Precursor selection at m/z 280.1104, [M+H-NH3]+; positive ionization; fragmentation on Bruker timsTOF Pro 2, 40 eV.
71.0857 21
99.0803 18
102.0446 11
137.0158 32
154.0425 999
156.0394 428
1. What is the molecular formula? C15H21ClN2O2
2. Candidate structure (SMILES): Clc1cccc(C(C)(NC(=O)CC(C)(C)C)C(N)=O)c1
